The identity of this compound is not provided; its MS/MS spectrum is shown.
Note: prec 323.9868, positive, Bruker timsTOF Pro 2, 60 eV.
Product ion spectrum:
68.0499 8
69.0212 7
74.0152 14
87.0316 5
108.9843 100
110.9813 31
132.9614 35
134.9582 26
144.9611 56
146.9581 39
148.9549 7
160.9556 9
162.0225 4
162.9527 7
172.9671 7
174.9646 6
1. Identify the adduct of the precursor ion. [M+H]+
2. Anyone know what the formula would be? C11H11Cl2NO4S
3. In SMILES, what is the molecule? C(=O)(O)C1CCN(S(=O)(=O)c2c(Cl)cccc2Cl)C1
